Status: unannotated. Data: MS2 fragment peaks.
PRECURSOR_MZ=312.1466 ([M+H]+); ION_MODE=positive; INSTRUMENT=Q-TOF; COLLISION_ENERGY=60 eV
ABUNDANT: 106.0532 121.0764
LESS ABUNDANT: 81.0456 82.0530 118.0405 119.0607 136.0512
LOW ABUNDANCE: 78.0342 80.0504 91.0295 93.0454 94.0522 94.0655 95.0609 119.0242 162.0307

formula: C16H17N5O2
smiles: CCOc1ncccc1-c1noc(C2CCCc3nccn32)n1
name: 2-ethoxy-3-(5-{5H,6H,7H,8H-imidazo[1,2-a]pyridin-5-yl}-1,2,4-oxadiazol-3-yl)pyridine
